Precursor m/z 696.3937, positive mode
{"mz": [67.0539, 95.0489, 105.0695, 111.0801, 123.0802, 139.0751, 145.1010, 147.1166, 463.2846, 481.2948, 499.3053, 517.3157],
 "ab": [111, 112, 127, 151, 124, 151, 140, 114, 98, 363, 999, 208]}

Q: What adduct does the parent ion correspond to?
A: [M+NH4]+
Q: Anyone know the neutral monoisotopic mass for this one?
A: 678.3615
Q: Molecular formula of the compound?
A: C36H54O12
Q: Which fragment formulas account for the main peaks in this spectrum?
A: 517.3157 C30H45O7+, 499.3053 C30H43O6+, 481.2948 C30H41O5+, 145.1010 C11H13+, 139.0751 C8H11O2+, 123.0802 C8H11O+, 111.0801 C7H11O+, 105.0695 C8H9+
Q: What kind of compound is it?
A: Lipids and lipid-like molecules > Steroids and steroid derivatives > Steroidal glycosides
Q: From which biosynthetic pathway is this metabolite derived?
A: Terpenoids > Triterpenoids > Cucurbitane triterpenoids
Q: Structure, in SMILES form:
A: CC(C)(O)C=CC(=O)C(C)(O)C1C(O)CC2(C)C3CC=C4C(CC(OC5OC(CO)C(O)C(O)C5O)C(=O)C4(C)C)C3(C)C(=O)CC12C
Q: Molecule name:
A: arvenin III
Q: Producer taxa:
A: Picrorhiza kurrooa, Bryonia cretica
Q: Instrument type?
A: Orbitrap ID-X
Q: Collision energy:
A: merged NCE 15/20/60
